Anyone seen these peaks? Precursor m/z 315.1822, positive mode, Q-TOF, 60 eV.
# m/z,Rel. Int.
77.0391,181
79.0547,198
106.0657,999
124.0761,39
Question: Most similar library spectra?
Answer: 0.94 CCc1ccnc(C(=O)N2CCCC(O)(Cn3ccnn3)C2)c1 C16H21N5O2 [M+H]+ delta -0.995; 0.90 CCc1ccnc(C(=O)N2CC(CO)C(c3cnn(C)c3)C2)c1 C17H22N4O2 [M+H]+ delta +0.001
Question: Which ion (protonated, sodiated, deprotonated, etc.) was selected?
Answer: [M+H]+
Question: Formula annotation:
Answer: C17H22N4O2
Question: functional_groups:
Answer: amide; pyridine
Question: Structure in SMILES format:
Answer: C1CCCC1c1noc(C(C)NC(=O)c2cc(CC)ccn2)n1
